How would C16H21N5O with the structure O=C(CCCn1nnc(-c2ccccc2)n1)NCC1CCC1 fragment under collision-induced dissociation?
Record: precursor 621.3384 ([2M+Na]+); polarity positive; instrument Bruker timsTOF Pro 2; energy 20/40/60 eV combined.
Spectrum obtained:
322.1641  1.000
294.1577  0.355
189.1004  0.022
163.0974  0.059
135.0661  0.066
Collision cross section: 248.2
